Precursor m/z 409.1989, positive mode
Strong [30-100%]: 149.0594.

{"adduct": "[M+H]+", "formula": "C21H24N6O3", "precursor_ion": "C21H25N6O3+", "smiles": "COc1cc(C(=O)N2CCN(C(=O)c3nc4nc(C)cc(C)n4n3)CC2)ccc1C", "instrument": "Orbitrap ID-X", "collision_energy": "NCE 30"}
